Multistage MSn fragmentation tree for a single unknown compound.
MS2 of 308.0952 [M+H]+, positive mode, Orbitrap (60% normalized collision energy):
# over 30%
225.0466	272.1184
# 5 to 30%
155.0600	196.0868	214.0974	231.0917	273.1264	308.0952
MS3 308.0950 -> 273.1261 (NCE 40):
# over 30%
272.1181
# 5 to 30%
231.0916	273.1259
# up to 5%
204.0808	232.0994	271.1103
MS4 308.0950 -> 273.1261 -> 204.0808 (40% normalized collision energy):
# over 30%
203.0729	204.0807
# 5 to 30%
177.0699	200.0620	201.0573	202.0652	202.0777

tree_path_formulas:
C18H15ClN3+ -(Cl)-> C18H15N3+
1. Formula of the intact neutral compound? C18H14ClN3
2. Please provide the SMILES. c1cc(Cl)ccc1C1=CCc2nnc(C)n2-c2ccccc21
